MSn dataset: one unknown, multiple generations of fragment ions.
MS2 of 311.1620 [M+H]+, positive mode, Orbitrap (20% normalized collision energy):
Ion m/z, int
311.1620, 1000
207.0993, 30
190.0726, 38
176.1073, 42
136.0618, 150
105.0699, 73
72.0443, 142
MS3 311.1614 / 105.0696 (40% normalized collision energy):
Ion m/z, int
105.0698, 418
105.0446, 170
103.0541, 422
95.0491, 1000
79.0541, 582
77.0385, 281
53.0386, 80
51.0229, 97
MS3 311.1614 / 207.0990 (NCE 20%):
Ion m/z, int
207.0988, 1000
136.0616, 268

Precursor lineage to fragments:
C16H19N6O+, minus C8H10N6O gives C8H9+
C16H19N6O+, minus C8H8 gives C8H11N6O+
1. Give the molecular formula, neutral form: C16H18N6O
2. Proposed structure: CC(NC(=O)CCn1cnc2c(N)ncnc21)c1ccccc1
